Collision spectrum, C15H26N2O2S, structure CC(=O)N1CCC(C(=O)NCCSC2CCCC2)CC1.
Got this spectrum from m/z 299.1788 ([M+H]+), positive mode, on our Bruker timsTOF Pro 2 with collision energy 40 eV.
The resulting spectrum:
above 30% of base peak: m/z 84.0808 [C5H10N+], 112.0760 [C6H10NO+]
5-30%: m/z 94.0654 [C6H8N+], 126.0920 [C7H12NO+], 129.0737 [C7H13S+], 138.0916 [C8H12NO+], 153.1032 [C8H13N2O+], 155.1185 [C8H15N2O+], 197.1285 [C10H17N2O2+]
below 5%: m/z 69.0697 [C5H9+], 72.0445 [C3H6NO+], 111.0917 [C6H11N2+], 154.0868 [C8H12NO2+]
